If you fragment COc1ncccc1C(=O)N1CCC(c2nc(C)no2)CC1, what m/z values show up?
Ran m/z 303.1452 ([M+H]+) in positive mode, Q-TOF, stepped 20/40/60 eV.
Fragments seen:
strong (>30%): 136.0398 [C7H6NO2+]
medium (5-30%): 78.0340 [C5H4N+] 303.1456 [C15H19N4O3+] 80.0498 [C5H6N+]
weak (<5%): 108.0446 [C6H6NO+] 106.0290 [C6H4NO+]
Ion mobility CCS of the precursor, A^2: 171.6
